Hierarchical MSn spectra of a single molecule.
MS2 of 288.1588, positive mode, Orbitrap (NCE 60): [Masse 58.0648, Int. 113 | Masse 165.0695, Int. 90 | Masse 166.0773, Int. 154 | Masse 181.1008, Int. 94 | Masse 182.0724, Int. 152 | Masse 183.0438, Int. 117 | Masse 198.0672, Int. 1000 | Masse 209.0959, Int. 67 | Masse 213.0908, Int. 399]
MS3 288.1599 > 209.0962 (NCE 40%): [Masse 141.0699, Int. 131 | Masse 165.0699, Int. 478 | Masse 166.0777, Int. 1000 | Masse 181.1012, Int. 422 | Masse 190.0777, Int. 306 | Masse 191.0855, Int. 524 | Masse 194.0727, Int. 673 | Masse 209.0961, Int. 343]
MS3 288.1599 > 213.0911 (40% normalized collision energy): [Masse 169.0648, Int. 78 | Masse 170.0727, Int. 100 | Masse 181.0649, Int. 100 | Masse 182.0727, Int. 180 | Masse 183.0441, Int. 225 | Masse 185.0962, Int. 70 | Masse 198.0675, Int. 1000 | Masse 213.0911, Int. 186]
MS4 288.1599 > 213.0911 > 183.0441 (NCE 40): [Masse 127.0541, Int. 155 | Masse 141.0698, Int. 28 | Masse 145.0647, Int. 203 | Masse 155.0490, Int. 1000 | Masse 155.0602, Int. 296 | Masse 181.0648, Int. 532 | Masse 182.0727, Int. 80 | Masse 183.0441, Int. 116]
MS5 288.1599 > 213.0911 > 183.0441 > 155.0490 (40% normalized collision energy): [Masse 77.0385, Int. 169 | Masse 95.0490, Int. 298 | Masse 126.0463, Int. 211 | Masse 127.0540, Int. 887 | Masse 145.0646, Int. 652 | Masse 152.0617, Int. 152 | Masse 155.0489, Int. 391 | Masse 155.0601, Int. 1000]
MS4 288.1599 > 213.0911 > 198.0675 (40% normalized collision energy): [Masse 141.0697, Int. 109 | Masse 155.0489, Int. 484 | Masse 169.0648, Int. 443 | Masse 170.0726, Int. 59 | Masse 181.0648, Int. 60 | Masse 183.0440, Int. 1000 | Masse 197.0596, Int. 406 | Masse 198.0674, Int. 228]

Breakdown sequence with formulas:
C17H22NO3+ -(C2H9NO2)-> C15H13O+
C17H22NO3+ -(C3H9NO)-> C14H13O2+ -(C2H6)-> C12H7O2+ -(CO)-> C11H7O+
C17H22NO3+ -(C3H9NO)-> C14H13O2+ -(CH3)-> C13H10O2+
Adduct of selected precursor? [M+H]+. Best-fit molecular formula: C17H21NO3. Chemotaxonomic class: Galanthamine-type amaryllidaceae alkaloids. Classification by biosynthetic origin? Alkaloids; Tyrosine alkaloids; Amarylidaceae alkaloids. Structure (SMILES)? COc1ccc2c3c1OC1CC(O)C=CC31CCN(C)C2. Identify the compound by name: Epigalantamine.
